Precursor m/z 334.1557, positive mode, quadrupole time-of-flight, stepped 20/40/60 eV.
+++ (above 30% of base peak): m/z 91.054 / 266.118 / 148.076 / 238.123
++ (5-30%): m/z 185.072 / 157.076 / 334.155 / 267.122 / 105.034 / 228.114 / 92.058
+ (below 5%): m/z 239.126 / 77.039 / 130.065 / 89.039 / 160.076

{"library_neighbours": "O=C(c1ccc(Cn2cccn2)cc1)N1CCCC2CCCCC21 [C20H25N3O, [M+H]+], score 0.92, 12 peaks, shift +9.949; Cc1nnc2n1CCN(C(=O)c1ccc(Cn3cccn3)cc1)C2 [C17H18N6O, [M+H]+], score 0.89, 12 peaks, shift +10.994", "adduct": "[M+H]+", "neutral_mass": "333.1477", "candidate_formulas": "C13H19N9S (0.0 ppm), C20H19N3O2 (+2.1 ppm), C11H25ClFN3O5 (+5.2 ppm), C12H26F2NO5P (-9.7 ppm); 48 CHNOPSFCl formulas within 10 ppm", "formula": "C20H19N3O2", "diagnostic_ions": "105.034 = benzoyl; 91.054 = benzyl/tropylium; 77.039 = phenyl", "groups": "amide, benzene ring, pyrazole", "smiles": "O=C(c1ccc(Cn2cccn2)cc1)N1CCOc2ccccc2C1"}
